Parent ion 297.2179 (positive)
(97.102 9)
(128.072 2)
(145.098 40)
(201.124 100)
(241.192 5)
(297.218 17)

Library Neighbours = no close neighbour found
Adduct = [M+H]+
Candidate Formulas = C13H29FN2O4 (-1.7 ppm), C16H28N2O3 (+2.1 ppm), C11H29ClN6O (+5.0 ppm); 10 CHNOPSFCl formulas within 10 ppm
Formula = C16H28N2O3
Smiles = CCC(=O)N1CCC(NC(=O)COC2CCCC(C)C2)C1
Instrument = Bruker timsTOF Pro 2
Collision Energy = 20 eV
Ccs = 182.2
